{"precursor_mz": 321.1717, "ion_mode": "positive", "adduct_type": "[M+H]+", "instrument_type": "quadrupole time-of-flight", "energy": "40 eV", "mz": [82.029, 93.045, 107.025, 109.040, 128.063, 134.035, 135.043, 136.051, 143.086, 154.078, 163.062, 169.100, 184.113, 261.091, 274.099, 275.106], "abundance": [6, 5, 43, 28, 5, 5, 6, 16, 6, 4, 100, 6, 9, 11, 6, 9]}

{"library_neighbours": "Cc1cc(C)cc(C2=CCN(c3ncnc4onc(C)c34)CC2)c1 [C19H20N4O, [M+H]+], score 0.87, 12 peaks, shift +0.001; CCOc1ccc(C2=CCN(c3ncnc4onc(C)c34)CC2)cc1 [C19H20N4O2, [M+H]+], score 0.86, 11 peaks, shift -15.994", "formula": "C19H20N4O", "fragments": "275.106 C17H13N3O+, 274.099 C17H12N3O+, 261.091 C16H11N3O+, 184.113 C13H14N+, 163.062 C7H7N4O+, 143.086 C11H11+, 136.051 C6H6N3O+, 135.043 C6H5N3O+", "groups": "benzene ring; pyrimidine", "smiles": "CCc1ccc(C2=CCN(c3ncnc4onc(C)c34)CC2)cc1"}
